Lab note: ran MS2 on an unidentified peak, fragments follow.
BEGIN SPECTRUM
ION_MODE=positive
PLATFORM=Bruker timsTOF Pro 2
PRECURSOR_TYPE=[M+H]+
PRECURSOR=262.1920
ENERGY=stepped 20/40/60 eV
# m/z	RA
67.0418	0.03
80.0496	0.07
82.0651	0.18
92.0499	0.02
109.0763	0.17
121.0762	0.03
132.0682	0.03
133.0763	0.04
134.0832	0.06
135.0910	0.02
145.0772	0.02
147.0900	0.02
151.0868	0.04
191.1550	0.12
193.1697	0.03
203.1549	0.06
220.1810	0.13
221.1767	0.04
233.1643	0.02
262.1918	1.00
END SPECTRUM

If [M+H]+ is correct, the neutral compound is 262.1920 - 1.0073 = 261.1847 Da.
How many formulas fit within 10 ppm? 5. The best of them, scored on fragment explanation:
C12H24FN3O2 -2.0 ppm, 38%
C15H23N3O +2.3 ppm, 99%
C8H20FN9 +8.2 ppm, 84%
C15H23N3O (+2.3 ppm, RDBE 6) gives the best fit to the product ions.
Breaking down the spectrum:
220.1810 C13H22N3+, loss of ketene (C2H2O)
203.1549 C13H19N2+, loss of C2H5NO
191.1550 C12H19N2+, loss of C3H5NO
82.0651 C5H8N+, loss of C10H16N2O
80.0496 C5H6N+, loss of C10H18N2O
Fragmentation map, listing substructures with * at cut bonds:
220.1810 *N1CCc2nc(CCC(C)(C)C)ncc2C1
203.1549 *CCc1nc(CCC(C)(C)C)ncc1C*
Which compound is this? 1-[2-(3,3-dimethylbutyl)-5H,6H,7H,8H-pyrido[4,3-d]pyrimidin-6-yl]ethan-1-one, C15H23N3O, SMILES C1c2cnc(CCC(C)(C)C)nc2CCN1C(C)=O.
